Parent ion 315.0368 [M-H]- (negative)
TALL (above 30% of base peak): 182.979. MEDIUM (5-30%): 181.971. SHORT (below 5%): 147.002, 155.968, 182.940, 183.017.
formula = C16H13ClN2OS
fragments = 182.979 C7H4ClN2S-, 181.971 C7H3ClN2S-
rdbe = 11
smiles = O=C(CCc1ccccc1)Nc1nc2ccc(Cl)cc2s1
instrument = Orbitrap ID-X
collision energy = NCE 60
